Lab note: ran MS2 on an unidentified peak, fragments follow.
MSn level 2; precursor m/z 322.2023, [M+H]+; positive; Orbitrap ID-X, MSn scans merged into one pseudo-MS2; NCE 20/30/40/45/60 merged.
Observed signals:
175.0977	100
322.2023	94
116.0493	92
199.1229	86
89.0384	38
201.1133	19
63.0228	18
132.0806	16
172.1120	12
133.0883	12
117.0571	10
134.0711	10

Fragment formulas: 201.1133 C11H13N4+, 175.0977 C9H11N4+, 132.0806 C9H10N+, 116.0493 C8H6N+, 89.0384 C7H5+. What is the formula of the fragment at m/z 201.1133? C11H13N4+. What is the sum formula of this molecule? C19H23N5. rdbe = 11. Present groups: aniline nitrogen; benzene ring; pyridine; piperazine; imidazole. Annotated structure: Cc1cccc(N2CCN(c3nc4cccnc4n3C)CC2)c1C.
